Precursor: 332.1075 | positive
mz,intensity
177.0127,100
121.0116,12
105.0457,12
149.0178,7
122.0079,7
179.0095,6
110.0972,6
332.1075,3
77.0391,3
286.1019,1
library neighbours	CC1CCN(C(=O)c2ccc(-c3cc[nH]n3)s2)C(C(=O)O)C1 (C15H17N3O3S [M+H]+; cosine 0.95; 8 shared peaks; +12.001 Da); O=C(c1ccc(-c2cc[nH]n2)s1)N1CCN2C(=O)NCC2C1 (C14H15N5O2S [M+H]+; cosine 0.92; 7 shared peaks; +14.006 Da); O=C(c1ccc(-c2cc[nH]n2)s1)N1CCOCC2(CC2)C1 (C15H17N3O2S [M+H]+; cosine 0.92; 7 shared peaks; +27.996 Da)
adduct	[M+H]+
neutral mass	331.0991
formula	C16H17N3O3S
precursor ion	C16H18N3O3S+
smiles	O=C(O)C1C2CCCC2CN1C(=O)c1ccc(-c2cc[nH]n2)s1
instrument	Bruker timsTOF Pro 2
collision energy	20/40/60 eV combined
ccs	176.7
